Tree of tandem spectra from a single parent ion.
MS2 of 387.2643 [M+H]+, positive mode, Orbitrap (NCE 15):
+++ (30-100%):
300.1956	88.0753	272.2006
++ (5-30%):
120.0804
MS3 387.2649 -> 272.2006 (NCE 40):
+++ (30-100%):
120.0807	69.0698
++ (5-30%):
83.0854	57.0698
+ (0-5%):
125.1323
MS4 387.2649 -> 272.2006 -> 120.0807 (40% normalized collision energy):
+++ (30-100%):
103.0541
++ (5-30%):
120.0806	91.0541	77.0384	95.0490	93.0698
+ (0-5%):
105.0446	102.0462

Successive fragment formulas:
C23H35N2O3+ -(C5H9NO2)-> C18H26NO+ -(C10H16O)-> C8H10N+
formula: C23H34N2O3
smiles: CC(C)C1CCC(C(=O)NC(Cc2ccccc2)C(=O)N2CCOCC2)CC1
